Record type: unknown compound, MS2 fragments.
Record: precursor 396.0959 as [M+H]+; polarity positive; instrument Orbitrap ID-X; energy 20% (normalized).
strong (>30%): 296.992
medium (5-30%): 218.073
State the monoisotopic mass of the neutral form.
395.0885
Formula, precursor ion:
C22H23BrNO+
Propose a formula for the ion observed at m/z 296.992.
C16H10BrO+
Molecular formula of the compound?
C22H22BrNO
Class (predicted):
Indanones
Functional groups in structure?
ketone, secondary amine, benzene ring, aryl bromide
Structure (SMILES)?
O=C1C(=Cc2ccccc2)C(NC2CCCCC2)c2cc(Br)ccc21
